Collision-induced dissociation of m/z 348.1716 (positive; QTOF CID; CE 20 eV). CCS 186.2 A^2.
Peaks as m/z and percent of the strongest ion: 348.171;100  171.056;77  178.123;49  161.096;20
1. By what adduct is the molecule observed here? [M+H]+
2. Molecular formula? C21H21N3O2
3. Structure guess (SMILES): COc1ccc(C2CCCN2C(=O)Nc2cccc3cnccc23)cc1
